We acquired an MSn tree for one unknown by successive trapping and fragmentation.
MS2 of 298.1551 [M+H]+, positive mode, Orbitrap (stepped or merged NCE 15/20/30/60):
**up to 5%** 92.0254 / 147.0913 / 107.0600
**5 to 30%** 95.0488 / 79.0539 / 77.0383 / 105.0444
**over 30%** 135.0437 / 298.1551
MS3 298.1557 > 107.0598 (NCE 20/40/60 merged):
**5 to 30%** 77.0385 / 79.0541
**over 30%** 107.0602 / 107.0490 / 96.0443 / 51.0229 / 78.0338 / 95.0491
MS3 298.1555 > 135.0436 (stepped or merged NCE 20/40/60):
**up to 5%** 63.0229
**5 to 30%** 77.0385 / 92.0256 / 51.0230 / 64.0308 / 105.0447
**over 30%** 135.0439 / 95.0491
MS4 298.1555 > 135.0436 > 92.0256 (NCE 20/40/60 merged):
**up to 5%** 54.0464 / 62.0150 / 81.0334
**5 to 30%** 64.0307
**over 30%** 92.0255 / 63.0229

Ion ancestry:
C17H20N3O2+ -(C11H13NO2)-> C6H7N2+
C17H20N3O2+ -(C9H13N3)-> C8H7O2+ -(C2H3O)-> C6H4O+
{"formula": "C17H19N3O2", "smiles": "C(=O)(NC1CCN(c2ccccn2)C1)c1ccccc1OC", "name": "2-methoxy-N-[1-(pyridin-2-yl)pyrrolidin-3-yl]benzamide"}
